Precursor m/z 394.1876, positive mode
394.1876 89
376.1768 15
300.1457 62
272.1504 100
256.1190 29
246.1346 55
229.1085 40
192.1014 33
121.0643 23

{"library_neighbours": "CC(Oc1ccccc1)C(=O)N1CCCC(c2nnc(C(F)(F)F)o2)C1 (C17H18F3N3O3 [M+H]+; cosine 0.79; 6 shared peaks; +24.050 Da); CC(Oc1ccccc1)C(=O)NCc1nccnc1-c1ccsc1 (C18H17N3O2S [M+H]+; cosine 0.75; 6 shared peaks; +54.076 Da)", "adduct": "[M+H]+", "candidate_formulas": "C13H25ClFN9O2 (-0.1 ppm), C21H23N5O3 (+0.6 ppm), C17H27F3N3O2P (+2.6 ppm), C12H29ClFN5O6 (+3.3 ppm); 40 CHNOPSFCl formulas within 5 ppm", "formula": "C21H23N5O3", "precursor_ion": "C21H24N5O3+", "fragments": "300.1457 C15H18N5O2+; 272.1504 C14H18N5O+; 246.1346 C12H16N5O+", "smiles": "C(=O)(NCCn1nc(-c2cccnc2)n(C2CC2)c1=O)C(C)Oc1ccccc1", "instrument": "Orbitrap ID-X", "collision_energy": "NCE 20"}
